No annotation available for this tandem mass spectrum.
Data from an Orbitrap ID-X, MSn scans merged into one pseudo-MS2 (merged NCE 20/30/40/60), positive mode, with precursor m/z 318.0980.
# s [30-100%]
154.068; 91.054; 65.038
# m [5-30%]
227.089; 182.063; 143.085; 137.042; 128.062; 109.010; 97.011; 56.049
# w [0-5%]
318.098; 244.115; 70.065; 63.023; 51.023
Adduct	[M+H]+
Formula	C17H19NOS2
Smiles	O=C(CSCc1ccccc1)NCC1(c2ccsc2)CC1
